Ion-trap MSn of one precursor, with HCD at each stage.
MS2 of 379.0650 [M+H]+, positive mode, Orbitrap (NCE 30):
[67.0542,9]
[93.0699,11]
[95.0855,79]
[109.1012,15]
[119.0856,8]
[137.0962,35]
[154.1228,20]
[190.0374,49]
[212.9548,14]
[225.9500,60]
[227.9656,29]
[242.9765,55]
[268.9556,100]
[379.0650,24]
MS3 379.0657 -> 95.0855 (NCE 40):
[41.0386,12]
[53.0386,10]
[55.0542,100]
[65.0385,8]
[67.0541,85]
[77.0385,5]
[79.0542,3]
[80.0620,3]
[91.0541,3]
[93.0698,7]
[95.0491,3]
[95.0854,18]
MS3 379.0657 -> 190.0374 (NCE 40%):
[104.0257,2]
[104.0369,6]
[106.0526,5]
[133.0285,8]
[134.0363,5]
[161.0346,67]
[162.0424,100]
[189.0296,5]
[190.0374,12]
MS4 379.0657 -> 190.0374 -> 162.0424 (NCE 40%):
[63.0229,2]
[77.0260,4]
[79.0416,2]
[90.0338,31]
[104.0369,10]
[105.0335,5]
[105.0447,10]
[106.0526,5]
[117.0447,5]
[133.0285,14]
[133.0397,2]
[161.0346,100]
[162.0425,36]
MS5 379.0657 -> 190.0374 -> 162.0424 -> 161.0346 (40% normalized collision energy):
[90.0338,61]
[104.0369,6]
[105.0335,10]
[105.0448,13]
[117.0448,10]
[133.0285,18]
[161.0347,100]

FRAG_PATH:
C17H20BrN2O3+ -(C10H9BrN2O3)-> C7H11+
C17H20BrN2O3+ -(C8H14Br)-> C9H6N2O3+ -(CO)-> C8H6N2O2+ -(H)-> C8H5N2O2+
{"formula": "C17H19BrN2O3", "smiles": "CC12CCCCC1C2C(=O)NN=Cc1cc2c(cc1Br)OCO2"}
